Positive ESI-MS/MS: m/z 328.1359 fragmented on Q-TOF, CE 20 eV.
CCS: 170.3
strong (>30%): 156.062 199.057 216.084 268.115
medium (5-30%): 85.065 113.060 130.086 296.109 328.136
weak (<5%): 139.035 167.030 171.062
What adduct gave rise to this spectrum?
[M+H]+
Deduce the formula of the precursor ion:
C16H20F2NO4+
What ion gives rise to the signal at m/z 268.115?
C14H16F2NO2+
Which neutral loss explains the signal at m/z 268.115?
C2H4O2
From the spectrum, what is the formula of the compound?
C16H19F2NO4
What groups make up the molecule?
ester; amide; methoxy; benzene ring; aryl fluoride
What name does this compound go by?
methyl 2-(2,5-difluorophenyl)-2-[(oxan-4-yl)formamido]propanoate
Give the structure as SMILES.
COC(=O)C(C)(NC(=O)C1CCOCC1)c1cc(F)ccc1F
